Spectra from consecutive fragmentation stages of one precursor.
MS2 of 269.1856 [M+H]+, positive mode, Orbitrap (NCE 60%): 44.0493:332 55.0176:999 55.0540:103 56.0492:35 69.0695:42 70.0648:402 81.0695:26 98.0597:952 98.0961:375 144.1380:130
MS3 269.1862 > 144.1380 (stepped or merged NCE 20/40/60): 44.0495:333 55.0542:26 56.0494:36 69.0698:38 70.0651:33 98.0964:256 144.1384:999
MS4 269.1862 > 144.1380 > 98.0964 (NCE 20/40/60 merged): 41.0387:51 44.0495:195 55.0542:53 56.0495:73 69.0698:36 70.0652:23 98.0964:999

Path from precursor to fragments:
C14H25N2O3+ -(C6H7NO2)-> C8H18NO+ -(C2H6O)-> C6H12N+
formula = C14H24N2O3
smiles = CCOCC1CCCN(C(=O)C2CCCC(=O)N2)C1
